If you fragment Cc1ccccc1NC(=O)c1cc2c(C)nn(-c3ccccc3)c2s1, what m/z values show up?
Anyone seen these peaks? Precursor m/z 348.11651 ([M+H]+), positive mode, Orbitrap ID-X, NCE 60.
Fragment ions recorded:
strong (>30%): 128.04927 213.04808 [C12H9N2S+] 241.04298 [C13H9N2OS+]
medium (5-30%): 91.05406 [C7H7+] 106.06496 [C7H8N+] 110.00568 169.07588 172.02141 182.08375 186.03709 199.03235 [C11H7N2S+] 200.04021 [C11H8N2S+]
